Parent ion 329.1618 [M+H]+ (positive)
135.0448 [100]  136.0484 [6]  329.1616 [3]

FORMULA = C17H20N4O3
DIAGNOSTIC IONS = 135.0448 = methylenedioxybenzyl or methoxybenzoyl
SMILES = c1(C(=O)NCCNC(=O)c2cncnc2CC)ccc(OC)cc1
INSTRUMENT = Bruker timsTOF Pro 2
COLLISION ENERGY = 20 eV
CCS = 184.7
